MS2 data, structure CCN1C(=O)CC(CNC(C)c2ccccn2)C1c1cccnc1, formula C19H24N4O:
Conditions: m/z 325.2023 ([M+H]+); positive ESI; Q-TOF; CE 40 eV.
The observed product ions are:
strong (>30%): 97.0657 106.0296 133.0751 189.1041 229.1320
medium (5-30%): 193.1582
Collision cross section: 187.3
